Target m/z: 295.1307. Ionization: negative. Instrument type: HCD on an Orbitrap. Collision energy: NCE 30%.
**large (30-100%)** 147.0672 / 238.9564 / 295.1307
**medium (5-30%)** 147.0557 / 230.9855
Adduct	[M-H]-
Candidate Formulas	C11H21FN2O6 (-1.3 ppm), C15H16N6O (-2.0 ppm), C12H25O6P (-3.0 ppm), C13H25ClO5 (-3.6 ppm); 16 CHNOPSFCl formulas within 5 ppm
Formula	C15H16N6O
Name	N-{3-methyl-1H-pyrazolo[3,4-b]pyridin-5-yl}-5H,6H,7H,8H-imidazo[1,5-a]pyridine-7-carboxamide
Smiles	Cc1[nH]nc2ncc(NC(=O)C3CCn4cncc4C3)cc12
